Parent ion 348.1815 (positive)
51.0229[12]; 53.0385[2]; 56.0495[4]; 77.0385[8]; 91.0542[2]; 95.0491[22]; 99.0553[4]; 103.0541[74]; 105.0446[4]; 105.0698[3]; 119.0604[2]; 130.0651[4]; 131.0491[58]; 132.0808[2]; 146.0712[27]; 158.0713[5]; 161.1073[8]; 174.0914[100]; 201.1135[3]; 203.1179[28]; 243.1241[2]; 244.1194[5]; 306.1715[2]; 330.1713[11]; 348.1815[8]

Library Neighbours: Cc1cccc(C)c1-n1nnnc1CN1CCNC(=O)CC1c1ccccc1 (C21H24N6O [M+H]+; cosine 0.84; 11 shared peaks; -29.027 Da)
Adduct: [M+H]+
Neutral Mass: 347.1746
Formula: C20H21N5O
Precursor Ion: C20H22N5O+
Fragments: 330.1713 C20H20N5+; 203.1179 C12H15N2O+; 174.0914 C11H12NO+; 161.1073 C10H13N2+; 146.0712 C8H8N3+; 131.0491 C9H7O+; 103.0541 C8H7+; 77.0385 C6H5+
Smiles: c1ccc(-n2ncnc2CN2CCNC(=O)CC2c2ccccc2)cc1
Instrument: Orbitrap ID-X, MSn scans merged into one pseudo-MS2
Collision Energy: merged NCE 20/30/40/60
